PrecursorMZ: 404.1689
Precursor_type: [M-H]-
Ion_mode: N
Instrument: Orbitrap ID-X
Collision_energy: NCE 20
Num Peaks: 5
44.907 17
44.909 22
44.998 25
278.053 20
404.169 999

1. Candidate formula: C20H22F3N5O
2. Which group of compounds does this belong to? Imidazoles
3. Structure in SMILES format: C1CC(CNc2ccc3ncc(-c4cccc(OC(F)(F)F)c4)n3n2)CCN1C
